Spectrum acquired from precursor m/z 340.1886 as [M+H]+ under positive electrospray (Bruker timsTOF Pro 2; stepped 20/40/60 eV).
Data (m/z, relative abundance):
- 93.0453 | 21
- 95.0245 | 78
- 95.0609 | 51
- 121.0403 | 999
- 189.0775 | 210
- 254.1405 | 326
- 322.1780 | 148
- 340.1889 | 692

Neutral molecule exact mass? 339.1808. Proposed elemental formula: C17H21N7O. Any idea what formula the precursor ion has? C17H22N7O+. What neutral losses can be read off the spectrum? H2O (water) to 322.1780. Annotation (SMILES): O=C(Nc1cc(C2CCCC2)[nH]n1)c1ccn(CCn2cccn2)n1.
